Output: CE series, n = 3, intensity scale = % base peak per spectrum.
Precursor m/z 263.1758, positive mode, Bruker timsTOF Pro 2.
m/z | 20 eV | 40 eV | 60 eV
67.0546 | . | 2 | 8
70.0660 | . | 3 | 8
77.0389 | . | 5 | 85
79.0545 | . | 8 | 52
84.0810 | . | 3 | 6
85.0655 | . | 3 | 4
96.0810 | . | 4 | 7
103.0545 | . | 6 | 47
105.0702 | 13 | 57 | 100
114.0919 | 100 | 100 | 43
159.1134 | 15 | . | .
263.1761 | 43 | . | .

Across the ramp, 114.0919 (C6H12NO+) is the base peak at the low end and 105.0702 (C8H9+) at the high end.
1. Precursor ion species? [M+H]+
2. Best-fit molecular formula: C15H22N2O2
3. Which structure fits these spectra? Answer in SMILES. CC(NC(=O)CN1CCCC1CO)c1ccccc1
